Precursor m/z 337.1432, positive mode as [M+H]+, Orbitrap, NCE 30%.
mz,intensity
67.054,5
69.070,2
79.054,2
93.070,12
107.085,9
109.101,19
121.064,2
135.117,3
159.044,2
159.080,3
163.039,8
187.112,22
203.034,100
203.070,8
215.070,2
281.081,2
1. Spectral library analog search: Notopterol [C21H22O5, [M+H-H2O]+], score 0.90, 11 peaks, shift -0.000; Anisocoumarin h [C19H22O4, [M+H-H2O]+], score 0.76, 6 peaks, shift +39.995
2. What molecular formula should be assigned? C21H20O4
3. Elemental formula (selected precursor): C21H21O4+
4. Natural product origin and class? Shikimates and Phenylpropanoids; Coumarins
5. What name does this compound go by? Anhydronotoptol
6. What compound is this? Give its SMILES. C=C(C)C=CCC(C)=CCOc1c2ccoc2cc2oc(=O)ccc12
7. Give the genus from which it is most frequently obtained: Hansenia
